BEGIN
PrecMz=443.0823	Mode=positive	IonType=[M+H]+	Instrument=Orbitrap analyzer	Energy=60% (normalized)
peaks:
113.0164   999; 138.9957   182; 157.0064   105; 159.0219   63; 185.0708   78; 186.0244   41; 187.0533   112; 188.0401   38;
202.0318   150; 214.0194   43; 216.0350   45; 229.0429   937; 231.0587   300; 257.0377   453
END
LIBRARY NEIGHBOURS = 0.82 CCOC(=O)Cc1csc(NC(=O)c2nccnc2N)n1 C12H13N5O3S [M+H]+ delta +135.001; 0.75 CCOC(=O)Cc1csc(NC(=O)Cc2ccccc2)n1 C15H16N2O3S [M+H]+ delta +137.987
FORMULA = C20H18N4O4S2
FRAGMENTS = 257.0377 C13H9N2O2S+; 229.0429 C12H9N2OS+; 113.0164 C4H5N2S+
RDBE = 14
SMILES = CCOC(=O)Cc1csc(NC(=O)c2sc3nc4ccc(OC)cc4cc3c2N)n1
NAME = ethyl (2-{[(3-amino-6-methoxythieno[2,3-b]quinolin-2-yl)carbonyl]amino}-1,3-thiazol-4-yl)acetate
